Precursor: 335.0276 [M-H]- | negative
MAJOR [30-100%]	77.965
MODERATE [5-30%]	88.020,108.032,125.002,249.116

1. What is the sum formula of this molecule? C12H14ClFN2O4S
2. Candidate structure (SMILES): NS(=O)(=O)c1ccc(C(=O)N2CCOC(CF)C2)cc1Cl
3. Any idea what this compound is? 2-chloro-4-[2-(fluoromethyl)morpholine-4-carbonyl]benzene-1-sulfonamide
4. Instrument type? Bruker timsTOF Pro 2
5. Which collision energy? 60 eV
6. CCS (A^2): 186.6
